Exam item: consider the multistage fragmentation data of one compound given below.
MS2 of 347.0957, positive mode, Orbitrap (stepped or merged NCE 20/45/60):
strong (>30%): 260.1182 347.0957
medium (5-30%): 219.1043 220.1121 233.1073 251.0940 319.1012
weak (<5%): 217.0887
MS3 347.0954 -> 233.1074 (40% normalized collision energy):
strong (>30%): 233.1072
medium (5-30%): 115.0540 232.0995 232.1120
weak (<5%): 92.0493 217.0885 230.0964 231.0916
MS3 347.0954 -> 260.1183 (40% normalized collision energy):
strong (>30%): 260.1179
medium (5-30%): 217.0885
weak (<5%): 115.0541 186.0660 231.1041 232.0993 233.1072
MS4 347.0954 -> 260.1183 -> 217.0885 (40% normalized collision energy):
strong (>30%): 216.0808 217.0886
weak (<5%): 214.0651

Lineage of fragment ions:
C19H15N4OS+ -(C3H2N2OS)-> C16H13N2+
Ion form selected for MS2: [M+H]+. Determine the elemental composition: C19H14N4OS. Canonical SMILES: Cc1ccccc1-c1cc(C(=O)Nc2nncs2)c2ccccc2n1.
